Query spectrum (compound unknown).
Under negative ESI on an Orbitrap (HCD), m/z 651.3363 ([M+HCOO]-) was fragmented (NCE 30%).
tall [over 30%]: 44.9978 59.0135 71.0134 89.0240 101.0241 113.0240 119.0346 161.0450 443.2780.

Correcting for [M+HCOO]-, the parent compound comes out at 651.3363 - 44.9982 = 606.3381 Da.
With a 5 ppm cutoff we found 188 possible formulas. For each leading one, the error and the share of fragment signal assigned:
C37H50O5S +0.3 ppm, 100%
C29H46N6O8 +0.6 ppm, 100%
C33H50O10 -3.8 ppm, 100%
Tied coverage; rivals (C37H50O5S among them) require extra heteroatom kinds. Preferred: C33H50O10, -3.8 ppm, RDBE 9.
Subformula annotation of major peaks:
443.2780 C27H39O5-, loss of C7H12O7
161.0450 C6H9O5-, loss of C28H42O7
119.0346 C4H7O4-, loss of C30H44O8
113.0240 C5H5O3-, loss of C29H46O9; hexuronic-acid or hexose ring fragment
101.0241 C4H5O3-, loss of C30H46O9
89.0240 C3H5O3-, loss of C31H46O9
71.0134 C3H3O2-, loss of C31H48O10
59.0135 C2H3O2-, loss of C32H48O10; acetate or sugar cross-ring ion
44.9978 CHO2-, loss of C33H50O10
Biosynthetic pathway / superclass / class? Terpenoids / Steroids
Matched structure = (1beta,3beta,9xi,11alpha,14xi)-1,3,11-Trihydroxyfurosta-5,20(22),25-trien-27-yl beta-D-glucopyranoside, C33H50O10, C=C(CCC1=C(C)C2C(CC3C4CC=C5CC(O)CC(O)C5(C)C4C(O)CC32C)O1)COC1OC(CO)C(O)C(O)C1O
